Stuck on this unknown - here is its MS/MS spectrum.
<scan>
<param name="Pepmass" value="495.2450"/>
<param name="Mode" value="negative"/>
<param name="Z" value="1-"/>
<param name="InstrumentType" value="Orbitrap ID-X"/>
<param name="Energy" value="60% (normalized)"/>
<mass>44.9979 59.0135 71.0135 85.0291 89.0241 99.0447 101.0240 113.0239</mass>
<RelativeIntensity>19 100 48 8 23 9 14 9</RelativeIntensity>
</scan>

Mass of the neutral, [M+HCOO]- basis: 495.2450 - 44.9982 = 450.2468 Da
Searched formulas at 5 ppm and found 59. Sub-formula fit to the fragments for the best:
C21H38O10 +0.7 ppm, 100%
C22H42O5S2 -1.3 ppm, 100%
C22H34N4O6 -2.3 ppm, 100%
Tie-break: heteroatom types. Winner C21H38O10 (+0.7 ppm, RDBE 3); runner-up C22H42O5S2 needs more element kinds.
The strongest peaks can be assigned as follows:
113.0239 C5H5O3-, loss of C17H34O9; hexuronic-acid or hexose ring fragment
101.0240 C4H5O3-, loss of C18H34O9
99.0447 C5H7O2-, loss of C17H32O10
89.0241 C3H5O3-, loss of C19H34O9
71.0135 C3H3O2-, loss of C19H36O10
59.0135 C2H3O2-, loss of C20H36O10; acetate or sugar cross-ring ion
44.9979 CHO2-, loss of C21H38O10
Annotation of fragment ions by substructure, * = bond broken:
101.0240 *C(O)C(O)C(*)CO
99.0447 *C(O)CCC(*)(C)O
71.0135 *C(O)C(*)CO
Final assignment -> Dictamnoside D, C21H38O10, CC(C)(O)C1CCC2(CO)C(O)CCC(C)(O)C2C1OC1OC(CO)C(O)C(O)C1O
Natural-product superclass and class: Terpenoids > Sesquiterpenoids
